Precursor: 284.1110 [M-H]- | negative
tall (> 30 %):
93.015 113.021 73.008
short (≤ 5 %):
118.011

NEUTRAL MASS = 285.1176
FORMULA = C14H17F2NO3
SMILES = CCC(CC)(CNC(=O)c1cc(F)cc(F)c1)C(=O)O
INSTRUMENT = Bruker timsTOF Pro 2
COLLISION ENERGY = 60 eV
CCS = 164.4
